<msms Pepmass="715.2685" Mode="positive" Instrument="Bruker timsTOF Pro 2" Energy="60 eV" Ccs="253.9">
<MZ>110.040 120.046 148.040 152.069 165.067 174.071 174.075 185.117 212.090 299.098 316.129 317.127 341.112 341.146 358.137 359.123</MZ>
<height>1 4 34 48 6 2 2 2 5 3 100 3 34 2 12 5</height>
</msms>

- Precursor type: [2M+H]+
- Neutral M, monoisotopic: 357.1300
- Identify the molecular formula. C16H18F3N3O3
- Structure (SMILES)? CC(=O)N1CC(NC(=O)c2cccc(C(N)=O)c2)CCC1C(F)(F)F
